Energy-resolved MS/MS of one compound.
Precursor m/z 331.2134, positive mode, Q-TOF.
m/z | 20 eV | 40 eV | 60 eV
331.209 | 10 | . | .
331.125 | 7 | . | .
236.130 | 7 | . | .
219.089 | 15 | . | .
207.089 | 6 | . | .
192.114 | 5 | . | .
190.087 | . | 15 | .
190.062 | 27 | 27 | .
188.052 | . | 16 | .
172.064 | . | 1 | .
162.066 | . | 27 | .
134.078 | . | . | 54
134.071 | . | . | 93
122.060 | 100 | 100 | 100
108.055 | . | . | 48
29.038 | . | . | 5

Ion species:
[M+H-H2O]+
Can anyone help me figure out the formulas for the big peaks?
219.089 C10H11N4O2+, 190.062 C9H8N3O2+, 162.066 C8H8N3O+, 134.071 C7H8N3+
What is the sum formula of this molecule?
C18H28N4O3
Enter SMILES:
CCC(O)(CC)C(C)(C)CNC(=O)c1oc(-c2cnn(C)c2)nc1C
